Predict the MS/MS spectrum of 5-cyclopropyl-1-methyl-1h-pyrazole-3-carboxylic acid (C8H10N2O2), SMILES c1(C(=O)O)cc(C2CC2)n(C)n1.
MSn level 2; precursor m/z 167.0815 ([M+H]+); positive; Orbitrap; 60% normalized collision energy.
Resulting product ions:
m/z (Th), Relative intensity (%), Ion
42.0337, 19, 
53.0384, 100, 
54.0336, 10, 
55.0414, 5, 
65.0383, 14, 
80.0492, 26, 
81.0445, 14, C4H5N2+
81.0571, 13, 
82.0648, 4, 
105.0445, 5, C6H5N2+
149.0710, 4, C8H9N2O+
167.0817, 23, C8H11N2O2+
